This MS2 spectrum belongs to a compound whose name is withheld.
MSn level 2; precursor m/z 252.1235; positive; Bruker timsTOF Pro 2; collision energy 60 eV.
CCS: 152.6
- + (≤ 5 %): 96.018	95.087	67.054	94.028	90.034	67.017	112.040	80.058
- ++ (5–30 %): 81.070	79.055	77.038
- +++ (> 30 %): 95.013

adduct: [M+H]+
neutral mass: 251.1158
formula: C13H17NO4
smiles: O=C(NC1(CC(=O)O)CCCCC1)c1ccco1
